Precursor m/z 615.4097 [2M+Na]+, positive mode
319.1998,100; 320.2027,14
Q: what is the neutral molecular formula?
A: C16H28N2O3
Q: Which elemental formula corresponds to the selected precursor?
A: C32H56N4NaO6+
Q: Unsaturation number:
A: 4
Q: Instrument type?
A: Bruker timsTOF Pro 2
Q: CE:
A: 60 eV
Q: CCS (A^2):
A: 261.6
